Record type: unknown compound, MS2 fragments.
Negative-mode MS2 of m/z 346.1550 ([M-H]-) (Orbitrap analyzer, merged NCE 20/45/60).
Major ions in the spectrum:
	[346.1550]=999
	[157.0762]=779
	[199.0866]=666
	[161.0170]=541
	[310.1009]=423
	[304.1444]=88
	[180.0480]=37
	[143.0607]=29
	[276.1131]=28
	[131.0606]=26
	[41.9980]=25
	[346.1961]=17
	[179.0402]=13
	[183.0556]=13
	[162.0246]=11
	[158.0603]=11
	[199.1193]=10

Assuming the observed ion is [M-H]-, M is 346.1550 + 1.0073 = 347.1623 Da.
Accurate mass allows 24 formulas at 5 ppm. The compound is C21H21N3O2 (-3.2 ppm, 13 rings plus double bonds).
MS2 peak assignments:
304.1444 C19H18N3O-, loss of ketene (C2H2O)
199.0866 C12H11N2O-, loss of C9H9NO
157.0762 C10H9N2-, loss of C11H11NO2
Thus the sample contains 7-ACETAMIDO-2-METHYL-N-(1-PHENYLETHYL)QUINOLINE-5-CARBOXAMIDE (C21H21N3O2), drawn as CC(=O)Nc1cc(C(=O)NC(C)c2ccccc2)c2ccc(C)nc2c1.
